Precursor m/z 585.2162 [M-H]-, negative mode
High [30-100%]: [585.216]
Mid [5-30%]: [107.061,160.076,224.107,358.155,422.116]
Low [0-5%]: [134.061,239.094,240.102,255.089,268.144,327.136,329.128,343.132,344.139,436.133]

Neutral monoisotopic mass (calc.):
586.2250
Formulas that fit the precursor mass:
C26H37Cl2FN6O4 (-0.4 ppm), C23H38Cl2F2N6O5 (-2.4 ppm), C32H34N4O5S (-2.6 ppm), C34H38Cl2F2O2 (+3.0 ppm); 324 CHNOPSFCl formulas within 5 ppm
Identify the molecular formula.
C32H34N4O5S
Peak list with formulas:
422.116 C22H20N3O4S-, 268.144 C16H18N3O-, 160.076 C10H10NO-, 134.061 C8H8NO-, 107.061 C6H7N2-
Proposed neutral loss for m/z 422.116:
C10H13NO
Anyone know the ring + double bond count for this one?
18
Functional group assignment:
amide; methoxy; aniline nitrogen; sulfonamide; benzene ring
Best-matching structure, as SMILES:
C(CNC(=O)c1cccc(C)c1)Nc1cccc(NS(=O)(=O)c2cc(-c3cccc(C(=O)N(C)C)c3)ccc2OC)c1
So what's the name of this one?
Orexin 2 Receptor Agonist
Instrument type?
Orbitrap ID-X
CE:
stepped or merged NCE 20/60
